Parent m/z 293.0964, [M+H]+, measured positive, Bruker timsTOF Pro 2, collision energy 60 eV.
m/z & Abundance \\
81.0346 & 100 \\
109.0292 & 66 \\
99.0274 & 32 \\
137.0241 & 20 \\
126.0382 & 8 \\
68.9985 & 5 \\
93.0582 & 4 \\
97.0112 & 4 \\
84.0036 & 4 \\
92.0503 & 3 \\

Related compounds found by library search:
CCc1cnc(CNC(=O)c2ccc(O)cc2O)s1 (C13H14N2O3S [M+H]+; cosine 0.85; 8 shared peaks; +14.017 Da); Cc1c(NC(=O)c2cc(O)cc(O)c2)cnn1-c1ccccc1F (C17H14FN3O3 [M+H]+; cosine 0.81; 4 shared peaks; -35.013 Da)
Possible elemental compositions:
C14H16N2O3S (+3.3 ppm), C9H16F4N2O2S (+7.7 ppm), C8H16ClF3N4O2 (-7.8 ppm), C11H20N2O3S2 (-8.3 ppm); 49 CHNOPSFCl formulas within 10 ppm
Which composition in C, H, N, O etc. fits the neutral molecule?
C14H16N2O3S
Write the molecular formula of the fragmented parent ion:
C14H17N2O3S+
Compound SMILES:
CCc1cnc(CN(C)C(=O)c2cc(O)cc(O)c2)s1
Record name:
N-[(5-ethyl-1,3-thiazol-2-yl)methyl]-3,5-dihydroxy-N-methylbenzamide
